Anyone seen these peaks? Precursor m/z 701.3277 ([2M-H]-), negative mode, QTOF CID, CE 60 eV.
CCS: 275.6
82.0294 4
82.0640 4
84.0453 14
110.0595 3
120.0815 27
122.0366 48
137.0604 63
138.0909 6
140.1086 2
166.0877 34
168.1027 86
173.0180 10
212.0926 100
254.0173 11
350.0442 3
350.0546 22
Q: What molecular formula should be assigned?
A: C18H25NO6
Q: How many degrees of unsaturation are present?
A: 7
Q: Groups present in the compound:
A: carboxylic acid; amide; methoxy; benzene ring
Q: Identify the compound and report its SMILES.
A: C(=O)(CCOc1ccc(C)cc1OC)N(CC(=O)O)C1CCOCC1
